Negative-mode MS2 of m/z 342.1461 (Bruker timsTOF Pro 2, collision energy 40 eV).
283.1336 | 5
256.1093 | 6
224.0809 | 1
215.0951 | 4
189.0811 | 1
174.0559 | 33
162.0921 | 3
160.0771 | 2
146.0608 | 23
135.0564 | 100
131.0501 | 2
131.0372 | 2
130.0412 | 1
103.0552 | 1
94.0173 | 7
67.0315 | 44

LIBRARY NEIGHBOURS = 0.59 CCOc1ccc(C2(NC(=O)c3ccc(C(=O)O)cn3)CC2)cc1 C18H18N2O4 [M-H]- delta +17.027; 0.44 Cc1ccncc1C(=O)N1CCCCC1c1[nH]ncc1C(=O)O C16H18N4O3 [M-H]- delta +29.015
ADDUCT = [M-H]-
FORMULA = C18H21N3O4
FRAGMENTS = 174.0559 C10H8NO2-; 135.0564 C7H7N2O-; 67.0315 C3H3N2-
NAME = 8-methoxy-2-[3-(1H-pyrazol-1-yl)butanoyl]-1,2,3,4-tetrahydroisoquinoline-5-carboxylic acid
SMILES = c1ccnn1C(C)CC(=O)N1CCc2c(C(=O)O)ccc(OC)c2C1
